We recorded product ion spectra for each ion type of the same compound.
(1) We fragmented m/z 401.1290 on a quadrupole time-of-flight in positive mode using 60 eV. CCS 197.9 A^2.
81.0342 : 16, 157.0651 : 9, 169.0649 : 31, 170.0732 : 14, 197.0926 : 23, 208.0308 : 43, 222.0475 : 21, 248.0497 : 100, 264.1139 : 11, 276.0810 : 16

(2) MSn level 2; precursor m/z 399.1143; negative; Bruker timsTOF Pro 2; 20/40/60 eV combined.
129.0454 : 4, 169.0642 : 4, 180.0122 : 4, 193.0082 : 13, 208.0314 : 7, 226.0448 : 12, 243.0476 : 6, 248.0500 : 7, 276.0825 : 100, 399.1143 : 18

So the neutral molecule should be 400.1217 from 401.1290 as [M+H]+, 400.1216 from 399.1143 as [M-H]-.
- Assigned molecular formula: C19H20N4O4S
- Assign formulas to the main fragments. from the [M+H]+ precursor, 276.0810 C13H14N3O2S+; 81.0342 C5H5O+
- What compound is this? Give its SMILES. CS(=O)(=O)c1ccc2ncnc(N3CCCC3C(=O)NCc3ccco3)c2c1
